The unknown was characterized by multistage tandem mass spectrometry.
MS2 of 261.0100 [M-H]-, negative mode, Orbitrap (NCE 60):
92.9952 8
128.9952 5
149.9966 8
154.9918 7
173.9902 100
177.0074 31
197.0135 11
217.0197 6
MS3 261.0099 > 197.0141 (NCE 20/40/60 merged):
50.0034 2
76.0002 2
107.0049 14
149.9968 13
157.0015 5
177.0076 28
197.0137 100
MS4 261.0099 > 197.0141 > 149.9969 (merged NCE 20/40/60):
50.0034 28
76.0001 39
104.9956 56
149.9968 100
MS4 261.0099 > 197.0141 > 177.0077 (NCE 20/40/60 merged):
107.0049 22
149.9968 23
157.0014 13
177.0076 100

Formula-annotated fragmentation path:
C7H3F6N2O2- -(CHFO2)-> C6H2F5N2- -(CH2FN)-> C5F4N-
C7H3F6N2O2- -(CHFO2)-> C6H2F5N2- -(FH)-> C6HF4N2-
FORMULA	C7H4F6N2O2
SMILES	C(F)(F)(F)c1nn(C)c(C(F)(F)F)c1C(=O)O
NAME	1-methyl-3,5-bis(trifluoromethyl)-1H-pyrazole-4-carboxylic acid
